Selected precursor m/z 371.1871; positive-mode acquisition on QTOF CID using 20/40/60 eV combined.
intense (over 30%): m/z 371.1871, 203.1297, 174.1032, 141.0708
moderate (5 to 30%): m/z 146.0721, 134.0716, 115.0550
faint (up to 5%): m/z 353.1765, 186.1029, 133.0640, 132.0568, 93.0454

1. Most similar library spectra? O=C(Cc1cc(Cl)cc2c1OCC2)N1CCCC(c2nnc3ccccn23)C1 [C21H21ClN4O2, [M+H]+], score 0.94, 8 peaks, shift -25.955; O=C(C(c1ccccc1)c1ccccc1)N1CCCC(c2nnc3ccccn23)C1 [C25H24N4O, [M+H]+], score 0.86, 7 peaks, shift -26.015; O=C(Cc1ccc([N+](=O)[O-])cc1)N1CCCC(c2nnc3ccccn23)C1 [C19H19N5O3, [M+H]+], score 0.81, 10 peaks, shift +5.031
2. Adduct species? [M+H]+
3. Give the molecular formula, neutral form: C23H22N4O
4. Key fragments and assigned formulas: 203.1297 C11H15N4+; 174.1032 C10H12N3+; 146.0721 C8H8N3+; 141.0708 C11H9+; 134.0716 C7H8N3+
5. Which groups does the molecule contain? amide, benzene ring, pyridine, piperidine
6. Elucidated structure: O=C(Cc1cccc2ccccc12)N1CCCC(c2nnc3ccccn23)C1
